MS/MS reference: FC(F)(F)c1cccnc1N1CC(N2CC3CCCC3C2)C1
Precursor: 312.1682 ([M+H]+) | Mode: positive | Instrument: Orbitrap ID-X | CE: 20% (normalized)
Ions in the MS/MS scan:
HIGH, above 30% of base peak: 312.1687 [C16H21F3N3+]
MID, 5-30%: 201.0638 [C9H8F3N2+] 150.1278 [C10H16N+] 124.1121 [C8H14N+]
LOW, below 5%: 203.0795 [C9H10F3N2+]
